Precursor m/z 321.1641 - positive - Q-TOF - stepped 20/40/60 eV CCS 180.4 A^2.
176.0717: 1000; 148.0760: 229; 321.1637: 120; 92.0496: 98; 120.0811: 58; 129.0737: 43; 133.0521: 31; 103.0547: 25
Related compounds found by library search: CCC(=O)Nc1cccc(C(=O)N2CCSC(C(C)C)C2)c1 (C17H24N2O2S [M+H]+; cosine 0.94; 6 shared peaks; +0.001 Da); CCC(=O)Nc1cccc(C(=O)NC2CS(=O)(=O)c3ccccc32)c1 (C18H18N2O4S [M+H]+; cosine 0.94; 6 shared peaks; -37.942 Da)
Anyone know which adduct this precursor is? [M+H]+
Which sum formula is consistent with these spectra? C17H24N2O2S
Best-matching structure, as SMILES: CCSC1CCCC1NC(=O)c1cccc(NC(=O)CC)c1
What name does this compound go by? N-[2-(ethylsulfanyl)cyclopentyl]-3-propanamidobenzamide
